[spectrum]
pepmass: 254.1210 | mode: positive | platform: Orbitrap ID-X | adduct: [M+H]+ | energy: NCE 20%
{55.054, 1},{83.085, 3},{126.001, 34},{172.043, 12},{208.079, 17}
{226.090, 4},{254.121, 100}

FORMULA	C13H19NO2S
SMILES	c1sc(N)c(C(=O)OCC)c1C1CCCCC1
